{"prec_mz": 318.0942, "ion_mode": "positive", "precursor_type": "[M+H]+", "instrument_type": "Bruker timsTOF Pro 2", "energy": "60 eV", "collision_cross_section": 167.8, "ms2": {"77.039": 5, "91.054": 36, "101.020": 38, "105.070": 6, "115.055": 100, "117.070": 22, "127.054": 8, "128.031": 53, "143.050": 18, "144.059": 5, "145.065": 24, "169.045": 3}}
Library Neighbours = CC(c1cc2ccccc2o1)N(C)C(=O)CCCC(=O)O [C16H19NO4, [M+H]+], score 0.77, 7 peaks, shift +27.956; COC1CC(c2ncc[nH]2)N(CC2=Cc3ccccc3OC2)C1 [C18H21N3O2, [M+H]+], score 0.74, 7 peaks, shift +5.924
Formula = C17H13F2NO3
Precursor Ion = C17H14F2NO3+
Fragments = 145.065 C10H9O+, 143.050 C10H7O+, 128.031 C6H4F2N+, 127.054 C10H7+, 117.070 C9H9+, 115.055 C9H7+, 105.070 C8H9+, 91.054 C7H7+
Smiles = CC1(C(=O)Nc2ccc(F)cc2F)Cc2ccccc2C(=O)O1
